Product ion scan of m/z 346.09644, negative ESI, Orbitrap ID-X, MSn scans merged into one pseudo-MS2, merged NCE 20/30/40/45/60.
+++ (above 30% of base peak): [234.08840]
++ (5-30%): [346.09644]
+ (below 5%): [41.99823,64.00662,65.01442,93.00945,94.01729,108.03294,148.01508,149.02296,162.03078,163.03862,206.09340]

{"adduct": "[M-H]-", "neutral_mass": "347.1037", "formula": "C17H18ClN3O3", "fragments": "234.08840 C11H12N3O3-, 93.00945 C4HN2O-", "smiles": "O=C1NC2=C(C(=O)N(CC3CCCO3)C2)C(c2ccccc2Cl)N1"}
